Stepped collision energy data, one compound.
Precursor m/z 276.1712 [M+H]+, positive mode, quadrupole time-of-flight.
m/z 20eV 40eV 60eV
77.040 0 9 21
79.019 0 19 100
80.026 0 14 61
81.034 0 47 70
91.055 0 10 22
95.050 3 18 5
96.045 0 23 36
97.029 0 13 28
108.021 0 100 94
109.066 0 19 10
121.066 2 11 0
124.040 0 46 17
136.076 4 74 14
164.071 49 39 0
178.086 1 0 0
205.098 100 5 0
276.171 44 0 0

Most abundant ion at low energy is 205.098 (C11H13N2O2+); at high energy it is 79.019 (C5H3O+).
FORMULA: C15H21N3O2
SMILES: CCC(CC#N)NC(=O)c1ccc(CN2CCCC2)o1
